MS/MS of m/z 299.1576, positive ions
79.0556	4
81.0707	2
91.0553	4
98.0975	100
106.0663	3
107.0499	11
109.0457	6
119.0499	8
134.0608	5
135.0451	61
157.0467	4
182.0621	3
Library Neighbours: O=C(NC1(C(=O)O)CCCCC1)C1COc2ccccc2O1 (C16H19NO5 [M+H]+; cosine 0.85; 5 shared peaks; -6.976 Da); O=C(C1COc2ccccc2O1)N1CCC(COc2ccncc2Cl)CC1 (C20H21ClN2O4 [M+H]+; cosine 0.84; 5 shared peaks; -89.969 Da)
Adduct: [M+H]+
Neutral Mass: 298.1493
Candidate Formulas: C15H20F2N2O2 (+3.5 ppm), C8H17F3N8O (+8.7 ppm), C10H23FN4O3S (+9.5 ppm); 26 CHNOPSFCl formulas within 10 ppm
Formula: C15H20F2N2O2
Fragments: 182.0621 C9H9FNO2+; 157.0467 C8H7F2O+; 135.0451 C8H7O2+; 98.0975 C6H12N+
Groups: amide, secondary amine, benzene ring, piperidine
Smiles: C1CNCCC1(C)NC(=O)Cc1ccccc1OC(F)F
Instrument: Bruker timsTOF Pro 2
Collision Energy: 40 eV
Ccs: 164.6
